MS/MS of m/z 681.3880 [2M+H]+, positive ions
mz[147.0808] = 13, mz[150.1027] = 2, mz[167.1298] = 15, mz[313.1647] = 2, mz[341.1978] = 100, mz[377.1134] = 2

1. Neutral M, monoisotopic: 340.1899
2. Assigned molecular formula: C19H24N4O2
3. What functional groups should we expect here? amide; benzene ring
4. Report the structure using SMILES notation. Cn1c(CNC(=O)C2(c3ccccc3)CCCO2)nnc1C1CCC1
5. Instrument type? Bruker timsTOF Pro 2
6. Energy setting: stepped 20/40/60 eV
7. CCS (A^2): 251.5
